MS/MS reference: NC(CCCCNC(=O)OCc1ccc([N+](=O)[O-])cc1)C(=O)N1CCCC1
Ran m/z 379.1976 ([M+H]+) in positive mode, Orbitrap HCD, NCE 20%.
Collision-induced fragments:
x = 379.1979; int = 28
x = 280.1299; int = 16
x = 263.1029; int = 12
x = 226.1554; int = 100
x = 219.1133; int = 15
x = 209.1287; int = 5
x = 155.0816; int = 3
x = 136.0396; int = 4
x = 127.0866; int = 4
x = 84.0808; int = 15
x = 72.0808; int = 96
